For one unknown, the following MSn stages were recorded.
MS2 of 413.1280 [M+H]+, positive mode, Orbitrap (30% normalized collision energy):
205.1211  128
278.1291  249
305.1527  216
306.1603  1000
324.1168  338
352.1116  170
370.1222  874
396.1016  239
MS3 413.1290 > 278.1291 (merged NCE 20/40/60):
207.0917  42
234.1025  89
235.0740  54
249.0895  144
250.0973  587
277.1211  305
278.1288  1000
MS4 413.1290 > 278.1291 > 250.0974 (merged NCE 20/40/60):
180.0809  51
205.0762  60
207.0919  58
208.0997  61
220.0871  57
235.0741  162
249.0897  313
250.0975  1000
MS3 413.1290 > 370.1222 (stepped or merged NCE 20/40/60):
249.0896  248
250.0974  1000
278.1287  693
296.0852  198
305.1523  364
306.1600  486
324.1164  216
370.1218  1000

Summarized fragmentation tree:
C20H21N4O4S+ -(CHNO)-> C19H20N3O3S+
Q: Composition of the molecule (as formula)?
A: C20H20N4O4S
Q: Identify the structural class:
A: Benzimidazoles
Q: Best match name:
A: 3-[(1,3-DIETHYL-2-OXO-2,3-DIHYDRO-1H-1,3-BENZIMIDAZOL-5-YL)AMINO]-1,1-DIOXO-1H-1-BENZOTHIOPHENE-2-CARBOXAMIDE
Q: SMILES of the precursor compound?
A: CCn1c(=O)n(CC)c2cc(NC3=C(C(N)=O)S(=O)(=O)c4ccccc43)ccc21
